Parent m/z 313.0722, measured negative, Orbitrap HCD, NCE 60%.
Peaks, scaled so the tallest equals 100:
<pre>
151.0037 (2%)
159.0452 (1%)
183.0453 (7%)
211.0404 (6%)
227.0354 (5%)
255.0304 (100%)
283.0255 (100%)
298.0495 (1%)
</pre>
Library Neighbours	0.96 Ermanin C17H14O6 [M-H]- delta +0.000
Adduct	[M-H]-
Neutral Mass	314.0790
Formula	C17H14O6
Precursor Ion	C17H13O6-
Fragments	283.0255 C15H7O6-, 255.0304 C14H7O5-
Diagnostic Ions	151.0037 = flavonoid A-ring RDA ion (1,3A-)
Class	Phenylpropanoids and polyketides > Flavonoids
Name	Kumatakenin
Smiles	COc1cc(O)c2c(=O)c(OC)c(-c3ccc(O)cc3)oc2c1
Reported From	Glycyrrhiza glabra, Chiliadenus iphionoides and 42 more
